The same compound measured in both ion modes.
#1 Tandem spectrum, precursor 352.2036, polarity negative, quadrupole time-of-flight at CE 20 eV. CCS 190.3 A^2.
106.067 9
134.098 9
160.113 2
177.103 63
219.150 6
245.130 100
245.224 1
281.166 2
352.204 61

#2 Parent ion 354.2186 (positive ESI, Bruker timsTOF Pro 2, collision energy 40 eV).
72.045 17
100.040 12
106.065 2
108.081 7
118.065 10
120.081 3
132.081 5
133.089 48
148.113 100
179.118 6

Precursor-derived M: 353.2109 from 352.2036 as [M-H]-, 353.2113 from 354.2186 as [M+H]+.
Question: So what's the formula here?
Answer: C21H27N3O2
Question: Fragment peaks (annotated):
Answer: from the [M+H]+ precursor, 148.113 C10H14N+, 133.089 C9H11N+, 118.065 C8H8N+, 100.040 C4H6NO2+, 72.045 C3H6NO+
Question: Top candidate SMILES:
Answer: N(CC(=O)N(C)CC(=O)Nc1ccc(C)cc1)c1ccccc1C(C)C
